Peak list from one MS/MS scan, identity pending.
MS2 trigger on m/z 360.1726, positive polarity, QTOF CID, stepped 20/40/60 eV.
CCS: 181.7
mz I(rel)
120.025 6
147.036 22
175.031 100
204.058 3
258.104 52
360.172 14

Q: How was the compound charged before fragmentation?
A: [M+H]+
Q: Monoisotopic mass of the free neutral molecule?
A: 359.1645
Q: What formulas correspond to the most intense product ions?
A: 258.104 C14H13FN3O+, 204.058 C10H7FN3O+, 175.031 C9H4FN2O+, 147.036 C8H4FN2+
Q: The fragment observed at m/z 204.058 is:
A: C10H7FN3O+
Q: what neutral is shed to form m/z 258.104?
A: C5H10O2
Q: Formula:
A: C19H22FN3O3
Q: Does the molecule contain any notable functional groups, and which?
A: amide; benzene ring; piperidine; aryl fluoride
Q: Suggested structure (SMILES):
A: O=C(c1cc2nccnc2cc1F)N1CCC(OCC2CCCO2)CC1
